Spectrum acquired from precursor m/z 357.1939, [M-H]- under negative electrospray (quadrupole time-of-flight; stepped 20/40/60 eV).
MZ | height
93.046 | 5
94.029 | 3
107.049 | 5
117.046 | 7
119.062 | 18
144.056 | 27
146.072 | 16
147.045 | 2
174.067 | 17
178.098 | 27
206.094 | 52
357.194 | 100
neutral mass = 358.2005
formula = C19H26N4O3
fragments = 206.094 C10H12N3O2-, 178.098 C9H12N3O-, 174.067 C9H8N3O-, 144.056 C8H6N3-, 119.062 C7H7N2-
rdbe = 9
smiles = COc1cccc(CN(C)C(=O)CN2CC(OC)CC2c2ncc[nH]2)c1
